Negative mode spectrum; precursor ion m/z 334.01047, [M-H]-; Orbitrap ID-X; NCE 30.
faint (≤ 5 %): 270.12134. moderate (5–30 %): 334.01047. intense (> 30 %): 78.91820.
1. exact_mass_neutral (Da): 335.0191
2. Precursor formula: C12H17BrNO3S-
3. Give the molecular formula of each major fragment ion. 78.91820 Br-
4. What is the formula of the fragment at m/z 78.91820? Br-
5. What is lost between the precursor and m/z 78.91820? C12H17NO3S
6. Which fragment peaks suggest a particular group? 78.91820 = bromide
7. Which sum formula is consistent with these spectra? C12H18BrNO3S
8. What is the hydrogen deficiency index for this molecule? 4
9. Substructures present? sulfonamide; benzene ring; aryl bromide
10. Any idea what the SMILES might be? CCCCNS(=O)(=O)c1ccc(Br)c(OCC)c1
